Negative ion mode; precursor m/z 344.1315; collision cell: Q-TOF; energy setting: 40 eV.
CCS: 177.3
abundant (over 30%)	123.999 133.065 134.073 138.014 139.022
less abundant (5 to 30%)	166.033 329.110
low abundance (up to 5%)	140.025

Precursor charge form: [M-H]-
Formulas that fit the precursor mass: C19H23NO3S (-3.2 ppm), C9H22Cl2FN9 (+8.3 ppm), C16H20N5O2P (+9.6 ppm); 60 CHNOPSFCl formulas within 10 ppm
Suggest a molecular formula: C19H23NO3S
Product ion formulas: 329.110 C18H19NO3S-, 166.033 C8H8NOS-, 139.022 C7H7OS-, 138.014 C7H6OS-, 134.073 C9H10O-, 133.065 C9H9O-, 123.999 C6H4OS-
Which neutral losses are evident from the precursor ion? CH3 (a methyl radical) to 329.110
Which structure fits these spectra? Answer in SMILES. CN(Cc1ccc(S(C)=O)cc1)C(=O)C(C)(C)c1ccc(O)cc1
